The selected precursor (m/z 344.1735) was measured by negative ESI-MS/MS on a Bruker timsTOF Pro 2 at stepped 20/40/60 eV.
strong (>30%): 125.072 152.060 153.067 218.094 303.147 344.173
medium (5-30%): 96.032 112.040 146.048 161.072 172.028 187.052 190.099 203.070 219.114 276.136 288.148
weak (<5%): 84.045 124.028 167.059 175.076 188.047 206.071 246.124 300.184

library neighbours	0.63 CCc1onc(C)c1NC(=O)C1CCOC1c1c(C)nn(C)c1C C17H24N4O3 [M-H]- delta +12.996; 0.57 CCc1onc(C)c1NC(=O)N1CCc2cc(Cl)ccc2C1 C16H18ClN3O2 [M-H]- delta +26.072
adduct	[M-H]-
neutral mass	345.1801
formula	C17H23N5O3
smiles	CCc1onc(C)c1NC(=O)C1CC(=O)N(C)C1c1cnn(C)c1C
